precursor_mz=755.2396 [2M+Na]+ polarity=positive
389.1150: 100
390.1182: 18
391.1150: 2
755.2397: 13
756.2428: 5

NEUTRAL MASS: 366.1249
FORMULA: C17H22N2O5S
INSTRUMENT: Bruker timsTOF Pro 2
COLLISION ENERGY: 20 eV
CCS: 262.6
